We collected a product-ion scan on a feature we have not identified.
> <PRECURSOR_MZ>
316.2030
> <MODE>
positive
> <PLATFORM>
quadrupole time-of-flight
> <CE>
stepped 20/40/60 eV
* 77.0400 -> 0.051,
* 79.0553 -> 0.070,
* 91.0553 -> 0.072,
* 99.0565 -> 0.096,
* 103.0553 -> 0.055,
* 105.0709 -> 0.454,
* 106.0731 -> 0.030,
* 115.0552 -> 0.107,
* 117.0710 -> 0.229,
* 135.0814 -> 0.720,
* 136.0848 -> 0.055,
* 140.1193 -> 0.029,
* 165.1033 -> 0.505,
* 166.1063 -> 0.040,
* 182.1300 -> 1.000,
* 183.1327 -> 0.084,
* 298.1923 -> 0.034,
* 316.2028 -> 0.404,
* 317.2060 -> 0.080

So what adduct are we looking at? [M+H]+. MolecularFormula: C18H25N3O2. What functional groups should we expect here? alcohol, secondary amine, benzene ring. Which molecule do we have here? [3-(1-{[(1S,3R)-3-[(5-methyl-1,3,4-oxadiazol-2-yl)methyl]cyclopentyl]amino}ethyl)phenyl]methanol. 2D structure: Cc1nnc(CC2CCC(NC(C)c3cccc(CO)c3)C2)o1.
